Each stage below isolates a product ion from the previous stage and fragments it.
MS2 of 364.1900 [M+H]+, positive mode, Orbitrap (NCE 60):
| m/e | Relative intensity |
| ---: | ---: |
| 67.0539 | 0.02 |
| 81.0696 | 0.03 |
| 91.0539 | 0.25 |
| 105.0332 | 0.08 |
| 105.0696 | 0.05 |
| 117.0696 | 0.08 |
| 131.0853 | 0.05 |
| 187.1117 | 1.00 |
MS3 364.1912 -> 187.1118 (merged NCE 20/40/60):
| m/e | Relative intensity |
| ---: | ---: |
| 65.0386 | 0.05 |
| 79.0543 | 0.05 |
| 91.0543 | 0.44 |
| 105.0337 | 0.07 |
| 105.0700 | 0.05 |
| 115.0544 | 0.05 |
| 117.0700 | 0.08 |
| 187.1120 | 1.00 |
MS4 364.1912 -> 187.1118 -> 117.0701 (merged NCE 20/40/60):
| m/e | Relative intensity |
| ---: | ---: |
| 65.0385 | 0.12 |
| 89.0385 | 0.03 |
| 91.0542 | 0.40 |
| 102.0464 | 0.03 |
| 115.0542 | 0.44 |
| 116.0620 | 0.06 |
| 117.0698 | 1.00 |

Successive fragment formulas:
C23H26NO3+ -(C10H11NO2)-> C13H15O+ -(C4H6O)-> C9H9+
Assigned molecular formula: C23H25NO3. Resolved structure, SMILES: Cc1ccc2c(c1)C(O)(CC(=O)c1ccc(C3CCCCC3)cc1)C(=O)N2.
